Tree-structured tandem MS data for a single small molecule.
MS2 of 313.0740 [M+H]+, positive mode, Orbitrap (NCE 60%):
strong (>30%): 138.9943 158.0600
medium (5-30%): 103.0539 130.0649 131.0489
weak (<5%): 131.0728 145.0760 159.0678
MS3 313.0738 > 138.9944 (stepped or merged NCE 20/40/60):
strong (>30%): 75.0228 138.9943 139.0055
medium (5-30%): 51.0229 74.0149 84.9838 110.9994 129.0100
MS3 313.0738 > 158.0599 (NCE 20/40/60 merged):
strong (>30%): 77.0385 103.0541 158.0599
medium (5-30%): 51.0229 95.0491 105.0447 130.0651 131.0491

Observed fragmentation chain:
C17H14ClN2O2+ -(C10H10N2O)-> C7H4ClO+
C17H14ClN2O2+ -(C7H6ClNO)-> C10H8NO+
FORMULA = C17H13ClN2O2
SMILES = O=C(NCc1ccc(-c2ccco2)nc1)c1ccccc1Cl
